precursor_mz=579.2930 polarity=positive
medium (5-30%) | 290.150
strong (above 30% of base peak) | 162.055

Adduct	[2M+H]+
Formula	C15H19N3O3
Precursor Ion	C30H39N6O6+
Fragments	290.150 C15H20N3O3+, 162.055 C9H8NO2+
Groups	lactam, secondary amine, benzene ring
Smiles	CN1CC(NCc2ccc3c(c2)oc(=O)n3C)CCC1=O
Instrument	Bruker timsTOF Pro 2
Collision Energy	40 eV
Ccs	218.8
